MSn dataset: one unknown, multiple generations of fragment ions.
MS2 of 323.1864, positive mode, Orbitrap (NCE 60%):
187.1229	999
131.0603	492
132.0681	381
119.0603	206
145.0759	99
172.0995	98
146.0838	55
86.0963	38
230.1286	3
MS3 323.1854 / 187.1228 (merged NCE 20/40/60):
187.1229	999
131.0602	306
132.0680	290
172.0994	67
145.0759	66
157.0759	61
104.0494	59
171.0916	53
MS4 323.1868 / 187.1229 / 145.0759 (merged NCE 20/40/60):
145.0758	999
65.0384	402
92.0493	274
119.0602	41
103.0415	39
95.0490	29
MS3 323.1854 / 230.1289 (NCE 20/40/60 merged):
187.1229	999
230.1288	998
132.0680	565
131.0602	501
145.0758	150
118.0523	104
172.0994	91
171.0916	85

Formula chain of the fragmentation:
C19H23N4O+, minus C7H8N2O gives C12H15N2+, minus C3H6 gives C9H9N2+
C19H23N4O+, minus C6H7N gives C13H16N3O+
Q: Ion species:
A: [M+H]+
Q: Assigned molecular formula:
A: C19H22N4O
Q: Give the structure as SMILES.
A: CCC(C)C(NC(=O)Nc1ccccc1)c1nc2ccccc2[nH]1
